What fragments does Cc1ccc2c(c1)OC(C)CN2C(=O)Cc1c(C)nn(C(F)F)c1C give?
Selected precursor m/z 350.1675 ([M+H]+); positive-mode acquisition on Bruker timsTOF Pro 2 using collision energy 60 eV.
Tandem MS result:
**Dominant (> 30 %)** 109.076, 159.073
**Intermediate (5–30 %)** 94.065, 98.040, 104.031, 119.057, 134.060, 139.067
Collision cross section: 182.2
